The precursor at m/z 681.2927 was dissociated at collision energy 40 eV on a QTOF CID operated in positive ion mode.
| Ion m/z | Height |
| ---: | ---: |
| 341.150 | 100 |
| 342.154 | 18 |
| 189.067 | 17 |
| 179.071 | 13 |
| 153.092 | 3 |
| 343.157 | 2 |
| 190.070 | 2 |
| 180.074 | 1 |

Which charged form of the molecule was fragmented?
[2M+H]+
Formula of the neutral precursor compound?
C19H20N2O4
Give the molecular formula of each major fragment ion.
341.150 C19H21N2O4+; 189.067 C10H9N2O2+; 179.071 C10H11O3+
Which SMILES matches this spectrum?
COc1cc(C)c(C(=O)Nc2ccc3c(c2)C(=O)NCC3)cc1OC
